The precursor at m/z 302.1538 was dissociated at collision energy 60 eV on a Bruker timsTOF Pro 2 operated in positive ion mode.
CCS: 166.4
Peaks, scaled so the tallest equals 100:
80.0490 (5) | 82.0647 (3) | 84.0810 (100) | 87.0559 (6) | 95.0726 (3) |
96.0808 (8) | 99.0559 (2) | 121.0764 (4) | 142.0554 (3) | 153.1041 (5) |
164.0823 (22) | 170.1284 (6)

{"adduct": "[M+H]+", "formula": "C13H23N3O3S", "smiles": "CC1(CS(=O)(=O)N2CCCC(N3CCNC3=O)C2)CC1"}
